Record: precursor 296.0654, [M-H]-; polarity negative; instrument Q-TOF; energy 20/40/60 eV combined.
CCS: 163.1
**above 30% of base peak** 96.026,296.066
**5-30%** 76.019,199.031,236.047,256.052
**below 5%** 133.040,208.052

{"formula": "C13H10F3N3O2", "groups": "amide, pyridine, aryl fluoride", "smiles": "O=C(Nc1cccc(OCC(F)F)n1)c1ccncc1F"}
